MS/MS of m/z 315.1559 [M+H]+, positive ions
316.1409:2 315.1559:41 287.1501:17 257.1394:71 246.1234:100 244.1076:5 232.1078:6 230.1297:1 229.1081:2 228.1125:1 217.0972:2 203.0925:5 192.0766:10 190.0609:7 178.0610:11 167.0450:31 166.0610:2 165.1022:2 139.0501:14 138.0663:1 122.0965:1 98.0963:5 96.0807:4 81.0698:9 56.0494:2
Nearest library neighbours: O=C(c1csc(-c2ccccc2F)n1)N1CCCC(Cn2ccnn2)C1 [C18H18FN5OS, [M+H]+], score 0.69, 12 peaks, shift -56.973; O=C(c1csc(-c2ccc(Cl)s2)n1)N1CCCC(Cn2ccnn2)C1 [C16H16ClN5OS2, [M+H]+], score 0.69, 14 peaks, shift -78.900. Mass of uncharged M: 314.1491. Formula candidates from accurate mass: C15H18N6O2 (-1.6 ppm), C13H28FO3PS (+1.7 ppm), C12H27FN2O2S2 (-3.7 ppm); 20 CHNOPSFCl formulas within 5 ppm. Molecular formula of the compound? C15H18N6O2. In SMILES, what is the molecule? c1cn(CC2CCCN(C(=O)c3ccc(C(N)=O)cn3)C2)nn1. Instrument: Orbitrap ID-X. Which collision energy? 20% (normalized).
